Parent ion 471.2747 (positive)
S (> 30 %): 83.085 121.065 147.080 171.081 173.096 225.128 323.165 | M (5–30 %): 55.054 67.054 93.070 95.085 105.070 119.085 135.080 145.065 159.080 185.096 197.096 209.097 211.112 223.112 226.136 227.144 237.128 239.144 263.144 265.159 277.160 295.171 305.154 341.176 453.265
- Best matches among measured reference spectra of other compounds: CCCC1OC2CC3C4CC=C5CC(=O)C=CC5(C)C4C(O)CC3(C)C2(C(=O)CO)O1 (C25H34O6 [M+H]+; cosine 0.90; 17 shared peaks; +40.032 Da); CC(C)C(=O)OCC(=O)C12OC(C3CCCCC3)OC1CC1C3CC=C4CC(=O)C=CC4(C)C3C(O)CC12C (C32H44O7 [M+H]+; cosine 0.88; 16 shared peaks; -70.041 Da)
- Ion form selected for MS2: [M+H]+
- Based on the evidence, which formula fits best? C28H38O6
- What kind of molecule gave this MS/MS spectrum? Steroids and steroid derivatives / Hydroxysteroids
- Annotation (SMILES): CC12C=CC(=O)C=C1CCC1C2C(O)CC2(C)C1CC1OC(C3CCCCC3)OC12C(=O)CO
- Give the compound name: Desisobutyrylciclesonide
- Instrument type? Orbitrap ID-X
- Which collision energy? NCE 20/30/60 merged
